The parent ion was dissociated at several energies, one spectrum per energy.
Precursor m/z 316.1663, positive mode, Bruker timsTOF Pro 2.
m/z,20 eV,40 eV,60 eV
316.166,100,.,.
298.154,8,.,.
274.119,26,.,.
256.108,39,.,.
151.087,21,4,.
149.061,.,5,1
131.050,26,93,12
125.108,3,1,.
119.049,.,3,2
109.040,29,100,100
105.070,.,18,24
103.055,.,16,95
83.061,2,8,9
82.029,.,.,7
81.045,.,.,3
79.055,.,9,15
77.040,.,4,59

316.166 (C17H22N3O3+) dominates at low energy and 109.040 (C5H5N2O+) at high energy.
Q: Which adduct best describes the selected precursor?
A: [M+H]+
Q: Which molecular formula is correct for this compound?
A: C17H21N3O3
Q: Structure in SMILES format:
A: c1cc(CCNC(=O)c2cn(C(C)C)nc2C)ccc1C(=O)O
